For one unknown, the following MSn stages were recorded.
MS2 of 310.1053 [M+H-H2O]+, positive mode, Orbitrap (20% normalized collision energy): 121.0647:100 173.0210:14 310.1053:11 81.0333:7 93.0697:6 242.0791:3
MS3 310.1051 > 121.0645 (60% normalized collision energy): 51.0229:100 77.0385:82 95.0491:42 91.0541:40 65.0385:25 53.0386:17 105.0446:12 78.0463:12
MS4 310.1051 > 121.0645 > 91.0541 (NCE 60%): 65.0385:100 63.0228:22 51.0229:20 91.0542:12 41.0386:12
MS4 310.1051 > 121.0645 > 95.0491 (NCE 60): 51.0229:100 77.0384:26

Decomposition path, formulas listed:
C16H15F3NO2+ -(C8H6F3NO)-> C8H9O+ -(CH2O)-> C7H7+
C16H15F3NO2+ -(C8H6F3NO)-> C8H9O+ -(C2H2)-> C6H7O+
Q: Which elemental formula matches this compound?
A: C16H16F3NO3
Q: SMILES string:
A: CC(O)(CNC(=O)c1ccccc1C(F)(F)F)Cc1ccco1
